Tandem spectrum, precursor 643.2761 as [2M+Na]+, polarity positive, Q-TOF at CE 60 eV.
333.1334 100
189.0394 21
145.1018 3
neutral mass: 310.1430
formula: C17H18N4O2
fragments: 189.0394 C6H6N4NaO2+; 145.1018 C11H13+
smiles: C1(C)Cc2ccc(C)cc2C1NC(=O)c1nccnc1C(N)=O
